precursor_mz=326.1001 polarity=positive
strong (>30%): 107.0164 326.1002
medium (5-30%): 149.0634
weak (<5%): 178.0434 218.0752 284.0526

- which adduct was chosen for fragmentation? [M+H]+
- Possible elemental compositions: C13H24ClNO2S2 (-2.7 ppm), C14H19N3O2S2 (+2.9 ppm), C9H20ClN7S2 (+5.6 ppm), C22H12FNO (+7.8 ppm); 63 CHNOPSFCl formulas within 10 ppm
- Molecular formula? C14H19N3O2S2
- Structure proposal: CC(C)S(=O)(=O)CCCSc1nnc(-c2ccccc2)[nH]1
- Instrument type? Bruker timsTOF Pro 2
- Which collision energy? 20 eV
- CCS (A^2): 171.8
